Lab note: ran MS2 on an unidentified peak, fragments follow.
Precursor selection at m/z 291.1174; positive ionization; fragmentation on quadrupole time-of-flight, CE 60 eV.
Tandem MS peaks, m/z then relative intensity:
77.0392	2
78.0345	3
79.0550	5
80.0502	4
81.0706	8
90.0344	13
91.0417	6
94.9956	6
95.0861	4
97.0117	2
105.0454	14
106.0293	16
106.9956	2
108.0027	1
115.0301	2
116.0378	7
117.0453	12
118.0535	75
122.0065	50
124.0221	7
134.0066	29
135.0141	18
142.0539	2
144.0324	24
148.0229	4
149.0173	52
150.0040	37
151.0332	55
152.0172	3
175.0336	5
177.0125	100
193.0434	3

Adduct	[M+H]+
Neutral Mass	290.1089
Formula	C15H18N2O2S
Rdbe	8
Smiles	O=C(CC1(O)CCCCC1)Nc1ccc2sncc2c1
